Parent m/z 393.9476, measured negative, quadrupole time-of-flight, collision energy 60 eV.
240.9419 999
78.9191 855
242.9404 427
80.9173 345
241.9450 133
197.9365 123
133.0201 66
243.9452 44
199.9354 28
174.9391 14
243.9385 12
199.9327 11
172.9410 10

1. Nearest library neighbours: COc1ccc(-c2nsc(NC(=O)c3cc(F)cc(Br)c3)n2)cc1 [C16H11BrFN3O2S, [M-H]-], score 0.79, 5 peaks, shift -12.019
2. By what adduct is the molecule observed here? [M-H]-
3. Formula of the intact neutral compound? C15H8BrF2N3OS
4. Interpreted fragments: 197.9365 C7H2BrFN-, 78.9191 Br-
5. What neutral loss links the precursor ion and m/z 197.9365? C8H5FN2OS
6. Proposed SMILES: O=C(Nc1nc(-c2ccc(F)cc2)ns1)c1cc(F)cc(Br)c1
